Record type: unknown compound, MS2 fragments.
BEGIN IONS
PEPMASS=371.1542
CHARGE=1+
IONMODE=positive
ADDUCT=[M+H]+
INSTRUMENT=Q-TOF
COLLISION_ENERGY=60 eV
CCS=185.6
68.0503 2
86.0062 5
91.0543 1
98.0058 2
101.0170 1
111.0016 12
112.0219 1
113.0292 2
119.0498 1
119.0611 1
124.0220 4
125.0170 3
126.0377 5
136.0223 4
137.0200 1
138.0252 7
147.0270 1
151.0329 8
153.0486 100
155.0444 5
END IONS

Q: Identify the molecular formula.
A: C19H22N4O2S
Q: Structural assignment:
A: O=C(NC1CC1)c1cccc(CNC(=O)C2CCCN2c2nccs2)c1
